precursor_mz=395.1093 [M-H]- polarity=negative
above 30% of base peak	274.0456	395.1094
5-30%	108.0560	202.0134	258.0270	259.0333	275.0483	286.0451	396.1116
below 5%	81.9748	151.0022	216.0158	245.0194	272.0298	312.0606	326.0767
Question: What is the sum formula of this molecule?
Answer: C19H17FN6OS
Question: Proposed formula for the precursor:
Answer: C19H16FN6OS-
Question: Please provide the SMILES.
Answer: c1(=O)[nH]c(CN2CCCC2c2ncn[nH]2)nc2cc(-c3ccc(F)cc3)sc12
Question: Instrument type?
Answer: Bruker timsTOF Pro 2
Question: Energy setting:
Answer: stepped 20/40/60 eV
Question: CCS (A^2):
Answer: 196.3
